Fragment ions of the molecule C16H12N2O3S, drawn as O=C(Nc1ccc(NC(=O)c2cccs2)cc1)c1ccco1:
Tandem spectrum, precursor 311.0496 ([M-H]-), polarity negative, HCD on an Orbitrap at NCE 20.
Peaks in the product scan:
intense (> 30 %): [227.0451, 311.0483]
moderate (5–30 %): [82.9954, 243.0223]
